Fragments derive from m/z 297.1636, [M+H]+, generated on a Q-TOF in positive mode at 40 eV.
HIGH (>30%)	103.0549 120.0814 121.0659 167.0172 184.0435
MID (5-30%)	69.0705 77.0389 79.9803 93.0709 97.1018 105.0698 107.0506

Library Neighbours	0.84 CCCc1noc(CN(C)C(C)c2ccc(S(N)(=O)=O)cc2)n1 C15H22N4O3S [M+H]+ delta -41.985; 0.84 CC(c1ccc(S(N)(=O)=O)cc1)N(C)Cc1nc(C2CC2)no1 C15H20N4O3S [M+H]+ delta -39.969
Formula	C15H24N2O2S
Diagnostic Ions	77.0389 = phenyl
Groups	secondary amine; sulfonamide; benzene ring
Smiles	CC(C)C(NCCc1ccc(S(N)(=O)=O)cc1)C1CC1
